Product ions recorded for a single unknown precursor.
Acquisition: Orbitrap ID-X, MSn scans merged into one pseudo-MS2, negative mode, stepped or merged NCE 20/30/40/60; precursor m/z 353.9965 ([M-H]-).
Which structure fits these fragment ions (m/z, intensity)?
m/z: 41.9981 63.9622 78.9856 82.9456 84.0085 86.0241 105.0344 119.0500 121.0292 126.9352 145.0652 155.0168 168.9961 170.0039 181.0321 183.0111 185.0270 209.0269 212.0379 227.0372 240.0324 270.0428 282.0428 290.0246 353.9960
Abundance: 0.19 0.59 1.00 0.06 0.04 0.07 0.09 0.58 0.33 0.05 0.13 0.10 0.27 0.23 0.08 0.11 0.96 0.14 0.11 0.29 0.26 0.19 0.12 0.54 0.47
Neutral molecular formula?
C12H15Cl2NO5S
Structure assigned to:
thiamphenicol
Structure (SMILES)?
CS(=O)(=O)c1ccc(C(O)C(CO)NC(=O)C(Cl)Cl)cc1
